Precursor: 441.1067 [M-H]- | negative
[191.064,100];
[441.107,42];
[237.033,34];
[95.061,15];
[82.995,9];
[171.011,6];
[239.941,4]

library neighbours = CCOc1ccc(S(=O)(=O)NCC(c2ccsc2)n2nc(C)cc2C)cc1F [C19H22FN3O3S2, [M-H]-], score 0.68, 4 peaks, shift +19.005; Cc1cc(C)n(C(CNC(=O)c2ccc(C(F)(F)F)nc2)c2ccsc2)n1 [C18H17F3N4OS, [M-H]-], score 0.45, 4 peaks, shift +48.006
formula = C21H22N4O3S2
fragments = 237.033 C10H9N2O3S-; 191.064 C10H11N2S-; 95.061 C5H7N2-
smiles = c1(S(=O)(=O)NCC(c2cccs2)n2nc(C)cc2C)ccc(-c2coc(C)n2)cc1
instrument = Orbitrap ID-X
collision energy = 20% (normalized)
